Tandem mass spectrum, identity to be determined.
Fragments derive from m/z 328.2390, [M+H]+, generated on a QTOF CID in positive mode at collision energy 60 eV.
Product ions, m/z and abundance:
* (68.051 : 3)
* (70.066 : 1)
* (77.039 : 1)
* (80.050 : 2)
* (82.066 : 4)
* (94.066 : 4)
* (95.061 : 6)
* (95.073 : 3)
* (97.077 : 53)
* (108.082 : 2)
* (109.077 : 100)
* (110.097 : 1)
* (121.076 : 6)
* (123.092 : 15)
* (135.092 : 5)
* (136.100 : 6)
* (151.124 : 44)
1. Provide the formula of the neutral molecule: C20H29N3O
2. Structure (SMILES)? COc1cccc2c1CCN(Cc1cn(C)nc1C(C)(C)C)CC2
